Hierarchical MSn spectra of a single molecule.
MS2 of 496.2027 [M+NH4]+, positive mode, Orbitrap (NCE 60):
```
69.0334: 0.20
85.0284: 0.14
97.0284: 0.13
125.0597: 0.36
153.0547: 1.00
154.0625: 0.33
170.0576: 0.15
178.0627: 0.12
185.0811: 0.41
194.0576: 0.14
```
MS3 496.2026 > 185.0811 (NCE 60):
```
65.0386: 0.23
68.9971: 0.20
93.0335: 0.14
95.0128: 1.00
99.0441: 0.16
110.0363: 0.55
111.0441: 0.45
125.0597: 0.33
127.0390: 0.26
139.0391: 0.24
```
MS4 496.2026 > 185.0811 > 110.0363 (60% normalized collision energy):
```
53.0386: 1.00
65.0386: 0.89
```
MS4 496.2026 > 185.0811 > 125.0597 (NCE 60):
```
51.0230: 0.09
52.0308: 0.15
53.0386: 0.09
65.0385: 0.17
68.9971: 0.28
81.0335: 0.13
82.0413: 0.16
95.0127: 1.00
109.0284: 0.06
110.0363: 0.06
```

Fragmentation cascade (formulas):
C20H34NO13+ -(C11H21NO9)-> C9H13O4+ -(C3H7O2)-> C6H6O2+
C20H34NO13+ -(C11H21NO9)-> C9H13O4+ -(C2H4O2)-> C7H9O2+
Q: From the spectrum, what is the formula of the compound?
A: C20H30O13
Q: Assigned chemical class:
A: Organic oxygen compounds > Organooxygen compounds > Carbohydrates and carbohydrate conjugates
Q: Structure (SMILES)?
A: COc1cc(OC2OC(COC3OCC(O)C(O)C3O)C(O)C(O)C2O)cc(OC)c1OC
Q: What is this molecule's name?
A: (2R,3S,4S,5R,6S)-2-[(3,4,5-trihydroxyoxan-2-yl)oxymethyl]-6-(3,4,5-trimethoxyphenoxy)oxane-3,4,5-triol
